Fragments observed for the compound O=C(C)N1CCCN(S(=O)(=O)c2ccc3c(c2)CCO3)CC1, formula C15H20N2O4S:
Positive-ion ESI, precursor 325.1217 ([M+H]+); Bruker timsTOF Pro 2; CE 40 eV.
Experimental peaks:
> 30 %: 119.0494 [C8H7O+], 183.0117 [C8H7O3S+], 135.0445
5–30 %: 283.1109 [C13H19N2O3S+], 99.0917 [C5H11N2+], 91.0541 [C7H7+], 163.0540, 98.0839 [C5H10N2+]
≤ 5 %: 147.0556, 185.0078, 82.0649 [C5H8N+], 126.0373 [C6H8NS+], 70.0651 [C4H8N+]
CCS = 171.9
